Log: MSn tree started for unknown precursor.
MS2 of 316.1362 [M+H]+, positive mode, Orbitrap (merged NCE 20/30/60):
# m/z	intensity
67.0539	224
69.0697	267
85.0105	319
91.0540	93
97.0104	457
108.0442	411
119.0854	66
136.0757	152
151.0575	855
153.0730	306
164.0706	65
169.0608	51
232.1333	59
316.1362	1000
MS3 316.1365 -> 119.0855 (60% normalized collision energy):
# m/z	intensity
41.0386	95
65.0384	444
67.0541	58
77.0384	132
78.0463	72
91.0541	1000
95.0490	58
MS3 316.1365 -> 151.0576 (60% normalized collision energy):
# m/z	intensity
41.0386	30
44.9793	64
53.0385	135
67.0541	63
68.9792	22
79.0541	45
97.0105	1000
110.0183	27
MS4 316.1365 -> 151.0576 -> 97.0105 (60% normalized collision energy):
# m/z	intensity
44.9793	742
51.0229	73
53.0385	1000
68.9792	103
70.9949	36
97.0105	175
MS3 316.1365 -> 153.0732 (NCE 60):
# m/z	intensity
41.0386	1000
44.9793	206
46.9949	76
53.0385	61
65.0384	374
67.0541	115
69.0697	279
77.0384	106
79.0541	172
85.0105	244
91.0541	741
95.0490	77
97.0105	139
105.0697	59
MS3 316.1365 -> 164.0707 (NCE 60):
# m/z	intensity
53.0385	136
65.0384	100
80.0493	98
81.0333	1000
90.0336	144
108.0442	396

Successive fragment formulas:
C18H22NO2S+ -(C9H11NO2)-> C9H11S+ -(C4H6)-> C5H5S+
C18H22NO2S+ -(C9H9NO2)-> C9H13S+
C18H22NO2S+ -(C9H12S)-> C9H10NO2+
{"formula": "C18H21NO2S", "smiles": "CCOc1ccc(NC(=O)C2(c3cccs3)CCCC2)cc1"}
